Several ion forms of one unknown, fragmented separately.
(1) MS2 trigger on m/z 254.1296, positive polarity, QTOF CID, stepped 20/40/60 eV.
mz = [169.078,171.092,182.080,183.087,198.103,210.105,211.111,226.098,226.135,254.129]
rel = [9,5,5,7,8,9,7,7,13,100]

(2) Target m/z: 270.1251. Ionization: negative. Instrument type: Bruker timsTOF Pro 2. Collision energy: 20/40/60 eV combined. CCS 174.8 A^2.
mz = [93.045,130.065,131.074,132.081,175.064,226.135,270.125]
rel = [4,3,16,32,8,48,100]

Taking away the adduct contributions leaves 271.1329 from 254.1296 as [M+H-H2O]+, 271.1324 from 270.1251 as [M-H]-.
What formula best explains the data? C15H17N3O2
Interpreted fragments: from the [M+H-H2O]+ precursor, 226.135 C14H16N3+, 226.098 C13H12N3O+, 210.105 C13H12N3+, 198.103 C12H12N3+, 169.078 C11H9N2+
In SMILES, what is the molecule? N1(Cc2ccn(C)n2)CCCc2c(C(=O)O)cccc21
